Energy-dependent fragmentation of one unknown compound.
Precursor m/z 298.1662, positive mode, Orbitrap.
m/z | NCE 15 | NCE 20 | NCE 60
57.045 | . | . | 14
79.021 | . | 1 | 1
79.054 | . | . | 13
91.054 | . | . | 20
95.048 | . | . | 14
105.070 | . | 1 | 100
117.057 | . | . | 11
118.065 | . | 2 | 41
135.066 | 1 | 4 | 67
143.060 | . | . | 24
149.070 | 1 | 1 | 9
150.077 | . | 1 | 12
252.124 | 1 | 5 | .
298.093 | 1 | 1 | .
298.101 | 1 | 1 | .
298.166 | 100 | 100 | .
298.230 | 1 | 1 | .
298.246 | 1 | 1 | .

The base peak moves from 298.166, C16H20N5O+, at the lowest energy to 105.070, C8H9+, at the highest.
{"adduct": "[M+H]+", "fragments": "150.077 C6H8N5+; 135.066 C6H7N4+; 118.065 C8H8N+; 117.057 C8H7N+; 105.070 C8H9+; 91.054 C7H7+; 79.054 C6H7+", "formula": "C16H19N5O", "smiles": "CCOCc1ccccc1CNc1ccc2nc(C)nn2n1"}
